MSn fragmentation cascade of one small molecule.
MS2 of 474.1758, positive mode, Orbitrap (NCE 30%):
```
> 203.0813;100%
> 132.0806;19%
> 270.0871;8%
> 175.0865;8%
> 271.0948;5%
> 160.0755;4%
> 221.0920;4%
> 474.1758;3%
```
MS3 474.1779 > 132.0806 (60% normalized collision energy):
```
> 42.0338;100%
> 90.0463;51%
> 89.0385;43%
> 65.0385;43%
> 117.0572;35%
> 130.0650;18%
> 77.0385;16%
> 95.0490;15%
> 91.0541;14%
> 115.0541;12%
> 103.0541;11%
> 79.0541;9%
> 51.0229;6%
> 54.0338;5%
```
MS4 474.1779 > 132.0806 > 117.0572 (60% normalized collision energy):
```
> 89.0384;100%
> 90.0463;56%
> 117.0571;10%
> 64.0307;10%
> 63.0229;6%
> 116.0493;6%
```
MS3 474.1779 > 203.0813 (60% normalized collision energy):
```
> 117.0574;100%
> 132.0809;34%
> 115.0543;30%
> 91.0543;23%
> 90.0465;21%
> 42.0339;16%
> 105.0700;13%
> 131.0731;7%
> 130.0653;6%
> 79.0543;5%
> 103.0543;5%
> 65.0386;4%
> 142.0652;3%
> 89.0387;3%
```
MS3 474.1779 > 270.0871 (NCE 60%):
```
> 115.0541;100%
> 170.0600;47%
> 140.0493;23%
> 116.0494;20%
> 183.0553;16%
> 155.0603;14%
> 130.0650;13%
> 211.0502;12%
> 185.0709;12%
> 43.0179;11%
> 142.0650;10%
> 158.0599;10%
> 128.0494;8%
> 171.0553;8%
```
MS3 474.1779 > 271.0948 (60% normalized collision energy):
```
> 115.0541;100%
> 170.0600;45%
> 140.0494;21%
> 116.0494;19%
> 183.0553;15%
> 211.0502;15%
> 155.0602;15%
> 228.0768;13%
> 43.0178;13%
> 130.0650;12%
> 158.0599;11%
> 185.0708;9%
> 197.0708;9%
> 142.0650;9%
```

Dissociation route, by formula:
C25H24N5O5+ -(C16H14N4O5)-> C9H10N+ -(CH3)-> C8H7N+
C25H24N5O5+ -(C14H13N3O3)-> C11H11N2O2+
C25H24N5O5+ -(C11H12N2O2)-> C14H12N3O3+
C25H24N5O5+ -(C11H11N2O2)-> C14H13N3O3+
Question: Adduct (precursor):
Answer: [M+H]+
Question: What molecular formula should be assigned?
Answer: C25H23N5O5
Question: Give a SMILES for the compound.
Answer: Cc1cc(-c2cc(C(=O)NCc3cccc(C4(C)NC(=O)NC4=O)c3)c3c(C)noc3n2)c(C)o1
